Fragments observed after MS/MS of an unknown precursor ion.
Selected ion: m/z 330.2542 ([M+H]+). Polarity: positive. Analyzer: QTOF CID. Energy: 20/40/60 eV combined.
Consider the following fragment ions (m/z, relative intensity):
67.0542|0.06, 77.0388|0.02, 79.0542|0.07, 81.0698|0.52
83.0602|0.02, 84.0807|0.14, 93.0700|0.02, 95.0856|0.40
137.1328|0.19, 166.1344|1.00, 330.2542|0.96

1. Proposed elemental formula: C20H31N3O
2. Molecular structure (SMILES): Cn1nccc1C1CCN(C(=O)C2CCC3CCCCC3C2)CC1
